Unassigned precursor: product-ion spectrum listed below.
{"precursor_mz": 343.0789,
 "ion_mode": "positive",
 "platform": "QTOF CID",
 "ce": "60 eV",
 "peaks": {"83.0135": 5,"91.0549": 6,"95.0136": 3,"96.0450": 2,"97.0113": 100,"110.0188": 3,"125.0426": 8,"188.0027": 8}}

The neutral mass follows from [M+H]+ as 343.0789 - 1.0073 = 342.0716 Da.
Elemental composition C14H18N2O4S2 (+2.4 ppm, RDBE 7), picked from 109 formulas within 10 ppm.
Taking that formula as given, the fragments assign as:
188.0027 C6H6NO4S+, loss of C8H13NS
125.0426 C7H9S+, loss of C7H10N2O4S
97.0113 C5H5S+, loss of C9H14N2O4S
Explained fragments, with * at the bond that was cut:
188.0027 *C(=O)c1coc(S(=O)(=O)NC)c1
125.0426 *C(C)Cc1cccs1
97.0113 *Cc1cccs1
Result: N-methyl-5-(methylsulfamoyl)-N-[1-(thiophen-2-yl)propan-2-yl]furan-3-carboxamide | C14H18N2O4S2 | CNS(=O)(=O)c1cc(C(=O)N(C)C(C)Cc2cccs2)co1
